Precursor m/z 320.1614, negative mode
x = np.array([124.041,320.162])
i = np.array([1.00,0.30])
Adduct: [M-H]-
Candidate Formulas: C16H23N3O4 (-0.6 ppm), C10H24N7O3P (+2.7 ppm), C9H23N9O2S (-2.7 ppm), C7H22F3N9S (+4.9 ppm), C9H23ClF3N7 (+9.7 ppm); 26 CHNOPSFCl formulas within 10 ppm
Formula: C16H23N3O4
Smiles: Cc1cc(O)cc(=O)n1CCC(=O)N1CC2OCCN(C)C2C1
Instrument: Bruker timsTOF Pro 2
Collision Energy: 20 eV
Ccs: 172.1
